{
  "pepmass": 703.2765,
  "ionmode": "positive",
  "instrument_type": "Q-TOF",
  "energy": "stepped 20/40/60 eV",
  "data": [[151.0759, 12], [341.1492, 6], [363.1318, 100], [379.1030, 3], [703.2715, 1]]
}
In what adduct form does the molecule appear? [2M+Na]+. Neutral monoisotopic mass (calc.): 340.1423. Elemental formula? C19H20N2O4. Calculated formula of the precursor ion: C38H40N4NaO8+. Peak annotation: 363.1318 C19H20N2NaO4+, 151.0759 C9H11O2+. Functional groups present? amide; lactam; methoxy; benzene ring. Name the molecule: N-[(2,4-dimethoxyphenyl)methyl]-2-oxo-1,2,3,4-tetrahydroquinoline-4-carboxamide. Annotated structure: O=C(NCc1ccc(OC)cc1OC)C1CC(=O)Nc2ccccc21.
